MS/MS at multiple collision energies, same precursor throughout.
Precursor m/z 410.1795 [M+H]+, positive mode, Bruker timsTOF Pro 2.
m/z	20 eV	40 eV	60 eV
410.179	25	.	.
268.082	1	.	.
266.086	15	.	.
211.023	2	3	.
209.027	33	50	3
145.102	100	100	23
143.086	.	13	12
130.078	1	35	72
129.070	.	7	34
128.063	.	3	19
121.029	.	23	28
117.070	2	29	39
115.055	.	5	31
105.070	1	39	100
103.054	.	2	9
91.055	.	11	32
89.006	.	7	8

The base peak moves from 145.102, C11H13+, at the lowest energy to 105.070, C8H9+, at the highest.
FRAGMENTS: 266.086 C13H16NO3S+; 209.027 C10H9O3S+; 145.102 C11H13+; 143.086 C11H11+; 130.078 C10H10+; 129.070 C10H9+; 128.063 C10H8+; 117.070 C9H9+
FORMULA: C24H27NO3S
SMILES: Cc1ccccc1C1CC(N(C(=O)c2ccc(S(=O)(=O)C3CC3)cc2)C2CC2)C1
